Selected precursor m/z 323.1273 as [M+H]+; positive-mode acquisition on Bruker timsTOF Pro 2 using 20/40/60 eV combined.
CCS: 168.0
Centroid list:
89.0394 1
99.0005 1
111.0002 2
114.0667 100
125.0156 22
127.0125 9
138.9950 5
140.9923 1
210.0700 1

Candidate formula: C15H19ClN4O2. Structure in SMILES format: Cc1nc(CNC(=O)NCC(C)(C)c2ccccc2Cl)no1. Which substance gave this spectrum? 1-[2-(2-chlorophenyl)-2-methylpropyl]-3-[(5-methyl-1,2,4-oxadiazol-3-yl)methyl]urea.
